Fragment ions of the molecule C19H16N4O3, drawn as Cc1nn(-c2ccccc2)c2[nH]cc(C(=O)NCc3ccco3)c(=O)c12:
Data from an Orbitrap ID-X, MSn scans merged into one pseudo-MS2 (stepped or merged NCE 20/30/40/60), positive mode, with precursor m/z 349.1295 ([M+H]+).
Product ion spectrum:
53.038 / 12
81.033 / 100
116.049 / 3
157.076 / 2
252.077 / 17
270.087 / 11
281.103 / 12
349.129 / 6
